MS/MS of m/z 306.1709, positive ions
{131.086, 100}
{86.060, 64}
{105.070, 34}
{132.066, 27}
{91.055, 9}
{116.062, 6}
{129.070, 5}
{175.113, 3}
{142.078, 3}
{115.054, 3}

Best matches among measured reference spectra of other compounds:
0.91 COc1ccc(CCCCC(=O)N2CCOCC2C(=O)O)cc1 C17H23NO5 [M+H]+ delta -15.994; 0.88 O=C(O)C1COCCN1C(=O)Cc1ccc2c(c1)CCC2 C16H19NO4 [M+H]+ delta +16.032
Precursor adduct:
[M+H]+
Possible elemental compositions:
C17H23NO4 (+3.0 ppm), C15H20FN5O (-5.1 ppm), C12H24ClN5O2 (+5.8 ppm); 18 CHNOPSFCl formulas within 10 ppm
Formula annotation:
C17H23NO4
Identify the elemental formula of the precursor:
C17H24NO4+
For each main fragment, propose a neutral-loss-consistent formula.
131.086 C10H11+; 105.070 C8H9+; 86.060 C4H8NO+
What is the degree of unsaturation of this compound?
7
Which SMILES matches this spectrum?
Cc1ccc(CCCCC(=O)N2CCOCC2C(=O)O)cc1
Instrument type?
Bruker timsTOF Pro 2
Which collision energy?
40 eV
CCS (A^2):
170.3
